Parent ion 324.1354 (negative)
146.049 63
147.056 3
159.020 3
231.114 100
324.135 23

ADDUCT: [M-H]-
FORMULA: C18H19N3O3
PRECURSOR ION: C18H18N3O3-
SMILES: Cc1cc(NC(=O)CC(C)C)cc(-c2nc3ncccc3o2)c1O
INSTRUMENT: Orbitrap ID-X, MSn scans merged into one pseudo-MS2
COLLISION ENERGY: NCE 20/40/45/60 merged
